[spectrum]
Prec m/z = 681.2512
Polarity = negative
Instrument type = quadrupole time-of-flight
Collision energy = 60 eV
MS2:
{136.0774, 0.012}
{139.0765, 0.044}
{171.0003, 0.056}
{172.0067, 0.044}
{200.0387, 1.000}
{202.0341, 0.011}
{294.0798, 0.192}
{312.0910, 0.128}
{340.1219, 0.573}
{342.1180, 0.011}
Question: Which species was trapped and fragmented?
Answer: [2M-H]-
Question: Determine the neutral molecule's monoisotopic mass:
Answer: 341.1297
Question: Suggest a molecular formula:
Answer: C16H23NO5S
Question: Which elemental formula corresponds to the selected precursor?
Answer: C32H45N2O10S2-
Question: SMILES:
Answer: CCOc1cccc(S(=O)(=O)NCC2CCC(C(=O)O)CC2)c1
